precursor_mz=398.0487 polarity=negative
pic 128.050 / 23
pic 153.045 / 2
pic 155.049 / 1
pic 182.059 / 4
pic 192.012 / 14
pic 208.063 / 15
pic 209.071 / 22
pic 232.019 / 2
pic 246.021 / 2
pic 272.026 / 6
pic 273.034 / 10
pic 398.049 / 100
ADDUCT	[M-H]-
NEUTRAL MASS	399.0557
FORMULA	C18H14ClN5O2S
FRAGMENTS	192.012 C9H6NO2S-
RDBE	14
SMILES	O=S(=O)(Nc1ncn(Cc2ccc(Cl)cc2)n1)c1cnc2ccccc2c1
INSTRUMENT	Bruker timsTOF Pro 2
COLLISION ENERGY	stepped 20/40/60 eV
CCS	189.4
